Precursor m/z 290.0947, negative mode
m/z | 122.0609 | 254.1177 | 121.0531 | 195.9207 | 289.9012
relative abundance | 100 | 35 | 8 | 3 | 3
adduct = [M+Cl]-
formula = C16H17NO2
precursor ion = C16H17ClNO2-
fragments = 254.1177 C16H16NO2-, 122.0609 C7H8NO-, 121.0531 C7H7NO-
smiles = O=C(CCc1ccccc1)Nc1cc(C)ccc1O
instrument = Orbitrap ID-X, MSn scans merged into one pseudo-MS2
collision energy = merged NCE 15/20/40/60
